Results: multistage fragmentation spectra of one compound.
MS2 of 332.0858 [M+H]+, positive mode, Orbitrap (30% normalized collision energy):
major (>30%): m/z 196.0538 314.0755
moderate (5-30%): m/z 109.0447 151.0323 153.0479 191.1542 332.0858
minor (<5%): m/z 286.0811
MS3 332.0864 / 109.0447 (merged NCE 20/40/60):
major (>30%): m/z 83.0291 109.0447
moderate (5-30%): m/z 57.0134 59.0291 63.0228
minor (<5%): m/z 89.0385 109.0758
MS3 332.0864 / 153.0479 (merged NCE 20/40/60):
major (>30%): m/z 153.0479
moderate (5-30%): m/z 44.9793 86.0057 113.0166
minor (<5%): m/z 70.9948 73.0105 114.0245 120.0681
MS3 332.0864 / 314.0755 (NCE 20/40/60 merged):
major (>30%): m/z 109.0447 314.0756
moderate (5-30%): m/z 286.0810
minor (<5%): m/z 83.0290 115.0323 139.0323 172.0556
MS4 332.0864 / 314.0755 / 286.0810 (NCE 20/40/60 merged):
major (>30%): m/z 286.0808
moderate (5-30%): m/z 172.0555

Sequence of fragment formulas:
C16H15FN3O2S+, minus C9H9N3O2S gives C7H6F+
C16H15FN3O2S+, minus C9H6FNO2 gives C7H9N2S+
C16H15FN3O2S+, minus H2O gives C16H13FN3OS+, minus CO gives C15H13FN3S+
Formula: C16H14FN3O2S
Smiles: Cc1nc2scc(C)n2c(=O)c1NC(=O)Cc1ccc(F)cc1
